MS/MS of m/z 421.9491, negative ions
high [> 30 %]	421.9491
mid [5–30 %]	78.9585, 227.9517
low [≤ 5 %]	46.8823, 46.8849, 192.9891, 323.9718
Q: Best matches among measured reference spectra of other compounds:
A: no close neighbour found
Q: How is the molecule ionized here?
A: [M-H]-
Q: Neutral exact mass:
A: 422.9579
Q: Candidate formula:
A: C10H11BrN5O7P
Q: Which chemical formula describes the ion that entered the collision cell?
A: C10H10BrN5O7P-
Q: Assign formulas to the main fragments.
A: 78.9585 O3P-
Q: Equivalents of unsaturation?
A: 8
Q: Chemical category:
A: Nucleosides, nucleotides, and analogues > Purine nucleotides > Cyclic purine nucleotides
Q: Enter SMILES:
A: P1(=O)(O)OCC2OC(n3c(Br)nc4c(=O)nc(N)[nH]c43)C(O)C2O1
Q: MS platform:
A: Orbitrap ID-X
Q: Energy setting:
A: NCE 20%
